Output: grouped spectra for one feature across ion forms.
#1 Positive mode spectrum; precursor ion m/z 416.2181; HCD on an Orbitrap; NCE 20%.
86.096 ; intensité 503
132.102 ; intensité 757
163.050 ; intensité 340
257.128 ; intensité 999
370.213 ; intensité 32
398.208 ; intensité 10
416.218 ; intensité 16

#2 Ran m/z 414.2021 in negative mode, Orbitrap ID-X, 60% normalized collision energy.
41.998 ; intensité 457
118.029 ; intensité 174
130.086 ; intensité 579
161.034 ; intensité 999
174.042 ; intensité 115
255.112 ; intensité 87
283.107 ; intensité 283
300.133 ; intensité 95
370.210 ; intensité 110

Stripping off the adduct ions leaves 415.2108 from 416.2181 as [M+H]+; 415.2094 from 414.2021 as [M-H]-.
FORMULA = C22H29N3O5
FRAGMENTS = from the [M-H]- precursor, 283.107 C16H15N2O3-; 161.034 C8H5N2O2-; 130.086 C6H12NO2-; 118.029 C7H4NO-; 41.998 CNO-
SMILES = CC(C)CC(NC(=O)C1CCC(Cn2c(=O)[nH]c3ccccc3c2=O)CC1)C(=O)O
